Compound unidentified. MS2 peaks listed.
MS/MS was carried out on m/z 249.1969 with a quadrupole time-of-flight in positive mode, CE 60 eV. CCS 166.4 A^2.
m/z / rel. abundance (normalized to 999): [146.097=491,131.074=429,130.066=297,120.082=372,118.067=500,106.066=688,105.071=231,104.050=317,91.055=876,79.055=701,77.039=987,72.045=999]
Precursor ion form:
[M+H]+
What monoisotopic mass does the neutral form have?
248.1889
Ion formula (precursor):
C15H25N2O+
Assigned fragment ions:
118.067 C8H8N+; 106.066 C7H8N+; 91.055 C7H7+; 77.039 C6H5+; 72.045 C3H6NO+
Which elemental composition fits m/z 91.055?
C7H7+
Loss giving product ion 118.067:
C7H17NO
Can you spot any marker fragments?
77.039 = phenyl
Proposed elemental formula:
C15H24N2O
Unsaturation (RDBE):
5
Present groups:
amide; aniline nitrogen; benzene ring
Annotation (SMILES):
Cc1c(NCC(C)(C)C)cccc1C(=O)N(C)C
